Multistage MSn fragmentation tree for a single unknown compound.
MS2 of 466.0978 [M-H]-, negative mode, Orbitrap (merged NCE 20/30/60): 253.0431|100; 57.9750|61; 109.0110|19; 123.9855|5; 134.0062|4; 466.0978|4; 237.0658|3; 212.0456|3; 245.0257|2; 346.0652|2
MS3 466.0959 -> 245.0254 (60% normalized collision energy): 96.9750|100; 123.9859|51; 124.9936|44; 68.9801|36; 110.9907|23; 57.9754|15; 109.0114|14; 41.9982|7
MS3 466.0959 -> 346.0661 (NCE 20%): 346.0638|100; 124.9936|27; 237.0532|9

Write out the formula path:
C25H16N5O3S- -(C6H4N2O)-> C19H12N3O2S-
Formula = C25H17N5O3S
Smiles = O=C(NN=Cc1ccc(Sc2nc3ccccc3c(=O)n2-c2ccccc2)o1)c1ccncc1
